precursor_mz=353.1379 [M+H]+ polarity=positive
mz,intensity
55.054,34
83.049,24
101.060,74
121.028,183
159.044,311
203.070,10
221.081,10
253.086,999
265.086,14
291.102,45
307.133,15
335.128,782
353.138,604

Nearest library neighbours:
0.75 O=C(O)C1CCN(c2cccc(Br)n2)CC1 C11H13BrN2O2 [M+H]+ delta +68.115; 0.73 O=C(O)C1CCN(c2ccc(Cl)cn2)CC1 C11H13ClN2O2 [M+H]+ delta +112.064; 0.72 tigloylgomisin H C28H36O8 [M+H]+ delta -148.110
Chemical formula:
C21H20O5
From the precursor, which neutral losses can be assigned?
H2O (water) to 335.128
Which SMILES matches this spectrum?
C#CCOc1ccc(C(=O)c2ccc(OCCCCC(=O)O)cc2)cc1
Instrument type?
Orbitrap ID-X
Collision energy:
NCE 20
